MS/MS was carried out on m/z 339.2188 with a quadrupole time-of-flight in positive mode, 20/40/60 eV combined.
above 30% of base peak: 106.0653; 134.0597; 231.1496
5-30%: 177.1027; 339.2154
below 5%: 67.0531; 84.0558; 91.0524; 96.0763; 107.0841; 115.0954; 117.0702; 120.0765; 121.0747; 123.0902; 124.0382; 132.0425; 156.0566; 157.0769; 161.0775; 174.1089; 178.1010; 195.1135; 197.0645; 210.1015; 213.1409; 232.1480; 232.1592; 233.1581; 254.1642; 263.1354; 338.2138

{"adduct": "[M+H]+", "neutral_mass": "338.2107", "precursor_ion": "C20H27N4O+", "fragments": "338.2138 C20H26N4O+, 232.1592 C14H20N2O+, 231.1496 C14H19N2O+, 134.0597 C8H8NO+, 106.0653 C7H8N+", "formula": "C20H26N4O", "rdbe": "10", "groups": "amide, secondary amine, benzene ring, pyrrolidine, imidazole", "smiles": "CC1NCCC1C(=O)N1CCc2c(ncn2CCc2ccccc2)C1"}
